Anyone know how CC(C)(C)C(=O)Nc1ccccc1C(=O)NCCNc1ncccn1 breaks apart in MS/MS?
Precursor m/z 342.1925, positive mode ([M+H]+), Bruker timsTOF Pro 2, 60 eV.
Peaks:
above 30% of base peak: m/z 120.0454 [C7H6NO+] 122.0723 [C6H8N3+]
5-30%: m/z 92.0506 [C6H6N+] 95.0613 145.0896 [C10H11N+] 148.0411 [C8H6NO2+] 160.1128 [C11H14N+] 204.1034 [C12H14NO2+]
Collision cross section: 178.6
